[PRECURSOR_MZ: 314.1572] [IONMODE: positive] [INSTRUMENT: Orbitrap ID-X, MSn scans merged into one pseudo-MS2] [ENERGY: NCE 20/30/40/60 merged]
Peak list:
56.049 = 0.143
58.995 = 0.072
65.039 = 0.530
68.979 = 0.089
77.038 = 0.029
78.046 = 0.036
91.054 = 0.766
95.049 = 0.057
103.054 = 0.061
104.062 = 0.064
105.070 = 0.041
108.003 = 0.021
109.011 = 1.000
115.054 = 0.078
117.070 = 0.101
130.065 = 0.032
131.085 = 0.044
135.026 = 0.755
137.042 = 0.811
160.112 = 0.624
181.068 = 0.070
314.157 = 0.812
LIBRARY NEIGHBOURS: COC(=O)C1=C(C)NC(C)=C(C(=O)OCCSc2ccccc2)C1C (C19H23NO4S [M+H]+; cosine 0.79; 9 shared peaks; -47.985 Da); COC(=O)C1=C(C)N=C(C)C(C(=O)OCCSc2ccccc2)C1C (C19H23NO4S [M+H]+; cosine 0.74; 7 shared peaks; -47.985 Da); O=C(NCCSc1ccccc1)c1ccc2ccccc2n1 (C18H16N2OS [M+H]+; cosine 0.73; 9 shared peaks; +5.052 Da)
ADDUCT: [M+H]+
NEUTRAL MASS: 313.1500
FORMULA: C19H23NOS
FRAGMENTS: 160.112 C11H14N+, 137.042 C8H9S+, 135.026 C8H7S+, 117.070 C9H9+, 109.011 C6H5S+, 91.054 C7H7+, 65.039 C5H5+, 56.049 C3H6N+
GROUPS: tertiary amine; thioether; benzene ring
SMILES: c1ccc(SCCOCCN2CCc3ccccc3C2)cc1
NAME: 2-(3,4-dihydro-2(1H)-isoquinolinyl)ethyl 2-(phenylsulfanyl)ethyl ether
